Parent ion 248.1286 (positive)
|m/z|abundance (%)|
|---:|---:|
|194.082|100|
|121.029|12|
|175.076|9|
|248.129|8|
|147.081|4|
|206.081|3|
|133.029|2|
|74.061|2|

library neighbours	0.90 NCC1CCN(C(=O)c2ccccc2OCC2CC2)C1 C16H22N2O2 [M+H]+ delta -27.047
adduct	[M+H]+
formula	C14H17NO3
precursor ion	C14H18NO3+
fragments	194.082 C10H12NO3+; 175.076 C11H11O2+; 147.081 C10H11O+; 121.029 C7H5O2+
smiles	O=C(c1ccccc1OCC1CC1)N1CC(O)C1
name	1-[2-(cyclopropylmethoxy)benzoyl]azetidin-3-ol
instrument	Bruker timsTOF Pro 2
collision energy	20 eV
ccs	155.0
